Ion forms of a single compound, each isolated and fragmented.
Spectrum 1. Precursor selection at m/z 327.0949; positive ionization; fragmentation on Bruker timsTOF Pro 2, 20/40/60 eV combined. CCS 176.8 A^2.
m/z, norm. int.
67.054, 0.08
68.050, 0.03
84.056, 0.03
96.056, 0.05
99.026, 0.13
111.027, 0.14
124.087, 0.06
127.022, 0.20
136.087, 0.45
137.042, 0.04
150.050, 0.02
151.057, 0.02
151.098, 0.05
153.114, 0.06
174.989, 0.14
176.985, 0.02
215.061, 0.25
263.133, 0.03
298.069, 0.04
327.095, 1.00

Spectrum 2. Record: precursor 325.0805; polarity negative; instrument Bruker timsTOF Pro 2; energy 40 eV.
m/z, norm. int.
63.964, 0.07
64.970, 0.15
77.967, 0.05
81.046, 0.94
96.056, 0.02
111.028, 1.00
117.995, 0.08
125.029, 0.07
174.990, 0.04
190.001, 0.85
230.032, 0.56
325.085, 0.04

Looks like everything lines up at 326.0876 from 327.0949 as [M+H]+; 326.0878 from 325.0805 as [M-H]- neutral.
FORMULA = C13H18N4O2S2
FRAGMENTS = from the [M+H]+ precursor, 215.061 C7H11N4O2S+, 174.989 C6H7O2S2+, 136.087 C7H10N3+, 111.027 C6H7S+, 99.026 C5H7S+
SMILES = s1c(S(=O)(=O)NCc2nnc(C)n2C2CC2)cc(C)c1C
